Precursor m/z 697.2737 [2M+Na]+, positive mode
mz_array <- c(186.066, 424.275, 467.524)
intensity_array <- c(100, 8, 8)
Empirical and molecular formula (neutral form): C19H19N3O3
Write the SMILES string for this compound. COC(=O)NCc1ccc(NC(=O)c2cccc3c2ccn3C)cc1
Which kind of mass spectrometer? Bruker timsTOF Pro 2
Collision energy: 60 eV
Collision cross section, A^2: 264.1
